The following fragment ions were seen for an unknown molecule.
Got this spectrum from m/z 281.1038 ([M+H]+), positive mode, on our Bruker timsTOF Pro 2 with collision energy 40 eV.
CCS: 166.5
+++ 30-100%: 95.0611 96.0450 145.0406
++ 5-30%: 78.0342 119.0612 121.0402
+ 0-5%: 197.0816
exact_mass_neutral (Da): 280.0960
Molecular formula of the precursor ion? C15H13N4O2+
Assign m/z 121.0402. C6H5N2O+
Formula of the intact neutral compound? C15H12N4O2
Best-matching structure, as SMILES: c1cc(-c2noc(C)c2C(=O)Nc2ccncc2)ccn1
